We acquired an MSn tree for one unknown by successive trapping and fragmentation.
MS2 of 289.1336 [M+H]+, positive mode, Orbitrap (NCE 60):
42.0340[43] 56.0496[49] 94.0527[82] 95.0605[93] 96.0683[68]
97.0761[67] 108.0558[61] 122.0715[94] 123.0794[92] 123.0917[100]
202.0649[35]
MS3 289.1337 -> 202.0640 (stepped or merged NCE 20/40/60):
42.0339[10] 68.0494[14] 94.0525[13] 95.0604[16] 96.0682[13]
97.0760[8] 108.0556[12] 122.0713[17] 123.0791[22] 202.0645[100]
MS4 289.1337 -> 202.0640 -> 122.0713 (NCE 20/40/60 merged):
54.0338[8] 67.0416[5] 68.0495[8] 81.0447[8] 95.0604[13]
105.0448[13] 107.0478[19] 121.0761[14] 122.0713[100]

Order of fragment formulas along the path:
C11H21N4O3S+ -(C4H9NO)-> C7H12N3O2S+ -(CH4O2S)-> C6H8N3+
- Candidate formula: C11H20N4O3S
- Deduced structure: Cc1nn(C)cc1C(C)NS(=O)(=O)N1CCOCC1
